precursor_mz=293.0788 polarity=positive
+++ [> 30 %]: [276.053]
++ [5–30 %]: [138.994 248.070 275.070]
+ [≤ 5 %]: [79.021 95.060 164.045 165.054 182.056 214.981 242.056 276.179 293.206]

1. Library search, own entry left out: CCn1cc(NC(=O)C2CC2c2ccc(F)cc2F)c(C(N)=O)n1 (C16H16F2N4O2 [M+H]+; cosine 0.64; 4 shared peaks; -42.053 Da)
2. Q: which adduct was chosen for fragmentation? [M+H]+
3. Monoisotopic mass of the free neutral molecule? 292.0727
4. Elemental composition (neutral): C13H13ClN4O2
5. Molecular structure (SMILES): CCn1cc(NC(=O)c2ccc(Cl)cc2)c(C(N)=O)n1
6. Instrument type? Orbitrap ID-X
7. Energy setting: NCE 20
